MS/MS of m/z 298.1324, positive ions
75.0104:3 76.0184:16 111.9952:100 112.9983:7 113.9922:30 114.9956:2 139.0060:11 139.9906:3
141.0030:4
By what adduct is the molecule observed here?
[M+H]+
Neutral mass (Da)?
297.1244
Candidate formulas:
C14H20ClN3O2 (+2.4 ppm), C13H20N3O3P (+3.0 ppm), C9H21Cl2N7 (+5.3 ppm), C9H17F6N3O (-8.3 ppm), C9H18ClF2N7 (-9.8 ppm); 28 CHNOPSFCl formulas within 10 ppm
Neutral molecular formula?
C14H20ClN3O2
Which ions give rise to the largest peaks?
139.9906 C6H3ClNO+; 139.0060 C6H4ClN2+; 111.9952 C5H3ClN+; 76.0184 C5H2N+
Which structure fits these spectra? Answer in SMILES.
c1cc(C(=O)N2CC(C)N(CCO)C(C)C2)ncc1Cl
Instrument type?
Bruker timsTOF Pro 2
Collision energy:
60 eV
CCS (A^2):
169.6
